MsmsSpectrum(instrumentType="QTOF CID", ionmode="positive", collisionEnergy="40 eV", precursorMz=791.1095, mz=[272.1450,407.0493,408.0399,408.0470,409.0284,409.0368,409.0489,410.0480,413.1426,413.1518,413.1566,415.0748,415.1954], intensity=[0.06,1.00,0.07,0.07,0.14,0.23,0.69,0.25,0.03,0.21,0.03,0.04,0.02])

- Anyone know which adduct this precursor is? [2M+Na]+
- Empirical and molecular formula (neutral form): C18H17BrN4O
